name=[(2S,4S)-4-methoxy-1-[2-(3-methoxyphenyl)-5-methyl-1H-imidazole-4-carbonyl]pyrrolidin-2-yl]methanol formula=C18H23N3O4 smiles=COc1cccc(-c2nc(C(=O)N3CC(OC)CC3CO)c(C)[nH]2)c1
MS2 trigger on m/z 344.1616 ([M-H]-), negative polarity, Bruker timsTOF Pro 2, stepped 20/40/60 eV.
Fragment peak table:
# BIG PEAKS (30-100%)
344.163
# MID-SIZE PEAKS (5-30%)
118.030 172.064 173.072 187.088 268.109 282.125 298.119 312.134
# SMALL PEAKS (0-5%)
144.070 266.093 267.101
Ion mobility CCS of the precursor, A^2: 188.2
